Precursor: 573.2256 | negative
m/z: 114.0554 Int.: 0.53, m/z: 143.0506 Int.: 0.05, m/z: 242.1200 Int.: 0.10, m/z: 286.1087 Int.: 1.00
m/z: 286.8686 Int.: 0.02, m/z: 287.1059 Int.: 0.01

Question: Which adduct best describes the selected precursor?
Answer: [2M-H]-
Question: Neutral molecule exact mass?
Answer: 287.1158
Question: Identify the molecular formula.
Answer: C16H17NO4
Question: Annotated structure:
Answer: O=C(O)C1CCCN1C(=O)CCc1cc2ccccc2o1
Question: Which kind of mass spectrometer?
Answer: Bruker timsTOF Pro 2
Question: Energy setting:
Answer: 40 eV
Question: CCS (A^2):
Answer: 232.4
